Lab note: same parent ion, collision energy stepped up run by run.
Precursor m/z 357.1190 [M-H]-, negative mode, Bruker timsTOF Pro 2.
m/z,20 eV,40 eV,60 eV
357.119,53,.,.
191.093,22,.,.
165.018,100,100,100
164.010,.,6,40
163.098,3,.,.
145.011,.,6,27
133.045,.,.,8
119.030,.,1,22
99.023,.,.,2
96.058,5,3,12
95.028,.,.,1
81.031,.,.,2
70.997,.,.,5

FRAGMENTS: 191.093 C9H11N4O-, 165.018 C9H6FS-, 164.010 C9H5FS-, 145.011 C9H5S-
FORMULA: C18H19FN4OS
SMILES: CCc1nc2n(n1)CCCC2NC(=O)c1sc2cccc(F)c2c1C
